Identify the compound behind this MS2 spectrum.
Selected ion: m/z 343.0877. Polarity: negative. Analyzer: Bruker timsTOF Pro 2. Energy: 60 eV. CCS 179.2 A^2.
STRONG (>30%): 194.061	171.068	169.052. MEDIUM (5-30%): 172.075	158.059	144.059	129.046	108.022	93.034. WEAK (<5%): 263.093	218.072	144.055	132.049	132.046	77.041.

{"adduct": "[M-H]-", "formula": "C16H16N4O3S", "smiles": "COc1ccccc1S(=O)(=O)Nc1cc(-c2ccncc2)nn1C"}
